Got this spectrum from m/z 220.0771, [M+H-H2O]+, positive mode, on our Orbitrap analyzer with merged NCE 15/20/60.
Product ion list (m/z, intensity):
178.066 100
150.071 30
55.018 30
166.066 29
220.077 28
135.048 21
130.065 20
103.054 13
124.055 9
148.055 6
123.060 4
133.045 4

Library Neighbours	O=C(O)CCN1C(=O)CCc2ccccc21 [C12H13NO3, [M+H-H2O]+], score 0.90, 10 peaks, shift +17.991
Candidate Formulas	C12H12FNO3 (+1.1 ppm), C10H14F3NS (+2.0 ppm), C8H11N7S (+3.1 ppm), C9H13F2NO4 (-3.7 ppm), C7H16ClN5S (-4.7 ppm); 7 CHNOPSFCl formulas within 5 ppm
Formula	C12H12FNO3
Groups	carboxylic acid, lactam, benzene ring, aryl fluoride
Smiles	O=C(O)CCN1C(=O)CCc2cc(F)ccc21
